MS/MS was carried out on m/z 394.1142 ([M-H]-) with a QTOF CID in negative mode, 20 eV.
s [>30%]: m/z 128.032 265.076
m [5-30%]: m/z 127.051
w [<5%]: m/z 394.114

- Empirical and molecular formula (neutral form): C19H20ClF2N3O2
- Elucidated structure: CN(CC(=O)NCCc1ccc(Cl)cc1)CC(=O)Nc1cc(F)cc(F)c1
